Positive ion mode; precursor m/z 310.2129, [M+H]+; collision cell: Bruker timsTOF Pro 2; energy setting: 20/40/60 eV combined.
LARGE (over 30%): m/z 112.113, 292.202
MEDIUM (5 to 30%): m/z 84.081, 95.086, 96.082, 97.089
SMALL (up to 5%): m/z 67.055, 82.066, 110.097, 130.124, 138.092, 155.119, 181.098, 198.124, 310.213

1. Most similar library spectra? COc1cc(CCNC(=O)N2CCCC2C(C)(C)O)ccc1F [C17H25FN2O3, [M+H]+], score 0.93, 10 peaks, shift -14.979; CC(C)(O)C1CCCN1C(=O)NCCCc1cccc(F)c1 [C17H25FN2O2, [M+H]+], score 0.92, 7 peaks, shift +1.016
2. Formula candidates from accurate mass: C16H27N3O3 (+1.2 ppm), C11H28ClN7O (+4.0 ppm), C14H24FN7 (-6.8 ppm), C13H31N3O3S (-9.7 ppm); 15 CHNOPSFCl formulas within 10 ppm
3. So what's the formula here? C16H27N3O3
4. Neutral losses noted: H2O (water) to 292.202
5. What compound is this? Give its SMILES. c1(C)onc(C)c1CCCNC(=O)N1CCCC1C(C)(C)O
